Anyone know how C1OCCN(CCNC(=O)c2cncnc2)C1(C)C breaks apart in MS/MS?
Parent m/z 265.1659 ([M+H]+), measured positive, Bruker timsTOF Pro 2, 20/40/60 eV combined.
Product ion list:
mz_values = np.array([79.0300,107.0250,116.1078,150.0671,193.1093,265.1665])
intensity_values = np.array([0.14,0.63,0.05,1.00,0.15,0.81])
assignment = ["C4H3N2+","C5H3N2O+","C6H14NO+","C7H8N3O+","C9H13N4O+","C13H21N4O2+"]
Collision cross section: 161.8
